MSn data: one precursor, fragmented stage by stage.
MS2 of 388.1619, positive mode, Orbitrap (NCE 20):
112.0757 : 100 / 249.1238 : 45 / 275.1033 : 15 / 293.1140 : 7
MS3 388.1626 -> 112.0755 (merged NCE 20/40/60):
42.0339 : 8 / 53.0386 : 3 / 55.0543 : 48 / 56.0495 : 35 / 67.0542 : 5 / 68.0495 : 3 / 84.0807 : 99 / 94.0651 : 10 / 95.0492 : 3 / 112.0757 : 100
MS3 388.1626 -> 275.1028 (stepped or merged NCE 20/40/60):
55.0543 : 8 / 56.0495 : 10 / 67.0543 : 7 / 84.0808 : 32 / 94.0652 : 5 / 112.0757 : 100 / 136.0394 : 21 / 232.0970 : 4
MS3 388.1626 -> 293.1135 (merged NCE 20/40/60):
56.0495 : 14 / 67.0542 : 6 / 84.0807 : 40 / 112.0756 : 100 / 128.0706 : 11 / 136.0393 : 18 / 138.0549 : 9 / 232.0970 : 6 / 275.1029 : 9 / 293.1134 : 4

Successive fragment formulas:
C18H22N5O5+ -(C12H12N4O4)-> C6H10NO+
C18H22N5O5+ -(C4H7N3O)-> C14H15N2O4+
{"adduct": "[M+H]+", "formula": "C18H21N5O5", "smiles": "Cc1noc(CNC(=O)N2CCC(C(=O)Nc3ccc4c(c3)OCO4)CC2)n1"}
